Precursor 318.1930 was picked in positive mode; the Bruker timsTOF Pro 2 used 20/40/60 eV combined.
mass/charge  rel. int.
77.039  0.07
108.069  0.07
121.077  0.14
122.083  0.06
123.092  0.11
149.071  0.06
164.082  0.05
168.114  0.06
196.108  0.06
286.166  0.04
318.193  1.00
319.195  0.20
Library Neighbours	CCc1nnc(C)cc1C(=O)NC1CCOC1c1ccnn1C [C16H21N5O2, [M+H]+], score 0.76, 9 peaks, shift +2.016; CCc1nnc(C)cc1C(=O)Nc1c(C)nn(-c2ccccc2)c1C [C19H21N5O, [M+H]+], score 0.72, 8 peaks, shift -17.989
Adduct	[M+H]+
Candidate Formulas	C16H23N5O2 (+1.7 ppm), C16H31NOS2 (+3.2 ppm), C10H25F2N5O4 (-5.5 ppm), C11H23F4N5O (+5.8 ppm), C15H27NO6 (+5.9 ppm); 15 CHNOPSFCl formulas within 10 ppm
Formula	C16H23N5O2
Precursor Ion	C16H24N5O2+
Fragments	286.166 C15H20N5O+, 196.108 C9H14N3O2+, 168.114 C8H14N3O+, 164.082 C8H10N3O+, 149.071 C8H9N2O+, 123.092 C7H11N2+, 121.077 C7H9N2+, 108.069 C6H8N2+
Neutral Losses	CH4O (methanol) to 286.166
Smiles	CCc1nnc(C)cc1C(=O)Nc1c(C)nn(CCOC)c1C
